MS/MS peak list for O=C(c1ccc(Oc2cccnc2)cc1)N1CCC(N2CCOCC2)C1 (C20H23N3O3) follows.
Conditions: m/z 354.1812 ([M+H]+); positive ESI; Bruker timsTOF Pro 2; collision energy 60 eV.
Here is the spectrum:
>30% | 198.0557 [C12H8NO2+] 115.0548 142.0657 [C10H8N+] 141.0580 [C10H7N+] 170.0607 [C11H8NO+]
5-30% | 78.0340 [C5H4N+] 121.0286 [C7H5O2+]
